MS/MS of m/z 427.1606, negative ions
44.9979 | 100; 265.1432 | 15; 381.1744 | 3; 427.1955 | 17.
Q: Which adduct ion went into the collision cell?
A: [M+HCOO]-
Q: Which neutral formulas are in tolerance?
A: C19H26O8 (-1.0 ppm), C13H27N4O7P (+1.7 ppm), C18H30ClF2O2P (-4.2 ppm), C15H28ClFN4O2S (+4.8 ppm); 48 CHNOPSFCl formulas within 5 ppm
Q: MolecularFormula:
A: C19H26O8
Q: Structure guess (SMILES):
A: CC(=O)OCC12CC(OC(C)=O)C(C)=CC1OC1C(O)C(O)C2(C)C12CO2
Q: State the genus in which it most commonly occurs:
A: Magnolia
Q: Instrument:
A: Orbitrap ID-X
Q: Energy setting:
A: NCE 20
